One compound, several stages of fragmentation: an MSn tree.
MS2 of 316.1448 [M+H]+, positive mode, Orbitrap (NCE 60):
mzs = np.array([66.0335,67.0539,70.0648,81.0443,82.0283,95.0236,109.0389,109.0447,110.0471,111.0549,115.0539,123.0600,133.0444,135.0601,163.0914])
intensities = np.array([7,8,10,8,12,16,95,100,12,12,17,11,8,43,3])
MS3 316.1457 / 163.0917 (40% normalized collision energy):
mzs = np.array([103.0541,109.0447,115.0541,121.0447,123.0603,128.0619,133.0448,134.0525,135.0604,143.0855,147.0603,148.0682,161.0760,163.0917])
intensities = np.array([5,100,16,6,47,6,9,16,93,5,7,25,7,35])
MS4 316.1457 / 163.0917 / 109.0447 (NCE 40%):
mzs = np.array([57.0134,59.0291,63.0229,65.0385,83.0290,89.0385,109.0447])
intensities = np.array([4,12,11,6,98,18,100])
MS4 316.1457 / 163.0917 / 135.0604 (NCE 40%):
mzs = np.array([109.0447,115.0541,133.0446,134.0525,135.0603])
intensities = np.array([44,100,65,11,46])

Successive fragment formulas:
C17H19FN3O2+, minus C6H7N3O2 gives C11H12F+, minus C4H6 gives C7H6F+
C17H19FN3O2+, minus C6H7N3O2 gives C11H12F+, minus C2H4 gives C9H8F+
1. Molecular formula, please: C17H18FN3O2
2. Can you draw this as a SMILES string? c1cc(F)cc(CC2CCCN2C(=O)c2ccnc(OC)n2)c1
